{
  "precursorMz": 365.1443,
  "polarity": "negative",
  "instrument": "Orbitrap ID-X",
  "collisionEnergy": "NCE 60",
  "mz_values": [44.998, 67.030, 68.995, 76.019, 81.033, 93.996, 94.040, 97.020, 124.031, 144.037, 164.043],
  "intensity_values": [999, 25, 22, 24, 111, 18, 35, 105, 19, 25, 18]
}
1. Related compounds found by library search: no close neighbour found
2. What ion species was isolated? [M+HCOO]-
3. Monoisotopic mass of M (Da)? 320.1460
4. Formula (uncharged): C13H19F3N4O2
5. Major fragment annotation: 94.040 C4H4N3-, 81.033 C3H3N3-
6. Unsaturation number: 5
7. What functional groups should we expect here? urea; pyrazole; trifluoromethyl
8. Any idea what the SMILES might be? N(C(=O)NC1CCOC(C)(C)C1)c1cnn(CC(F)(F)F)c1
